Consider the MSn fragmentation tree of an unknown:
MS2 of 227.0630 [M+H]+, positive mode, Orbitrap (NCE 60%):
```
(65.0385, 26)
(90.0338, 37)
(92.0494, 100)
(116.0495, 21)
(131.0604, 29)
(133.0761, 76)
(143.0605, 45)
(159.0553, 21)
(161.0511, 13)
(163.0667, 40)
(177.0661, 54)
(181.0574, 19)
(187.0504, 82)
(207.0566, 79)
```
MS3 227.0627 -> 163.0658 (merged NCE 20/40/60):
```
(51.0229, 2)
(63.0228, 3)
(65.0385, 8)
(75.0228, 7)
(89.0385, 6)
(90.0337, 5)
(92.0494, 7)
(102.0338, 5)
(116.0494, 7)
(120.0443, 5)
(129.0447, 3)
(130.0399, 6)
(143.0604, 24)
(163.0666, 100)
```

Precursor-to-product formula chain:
C10H9F2N2O2+ -(CHFO2)-> C9H8FN2+
{"formula": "C10H8F2N2O2", "smiles": "Cn1c(C(F)F)nc2cc(C(=O)O)ccc21"}
